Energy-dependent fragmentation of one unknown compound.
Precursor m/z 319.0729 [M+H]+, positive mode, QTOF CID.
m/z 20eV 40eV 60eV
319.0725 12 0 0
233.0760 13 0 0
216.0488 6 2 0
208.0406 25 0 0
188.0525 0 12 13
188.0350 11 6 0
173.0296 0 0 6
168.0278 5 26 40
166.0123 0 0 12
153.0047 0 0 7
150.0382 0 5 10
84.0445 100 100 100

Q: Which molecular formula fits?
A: C13H13F3N2O2S
Q: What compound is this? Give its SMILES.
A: Cc1ccc(NC(=O)C2CCC(=O)N2)c(SC(F)(F)F)c1
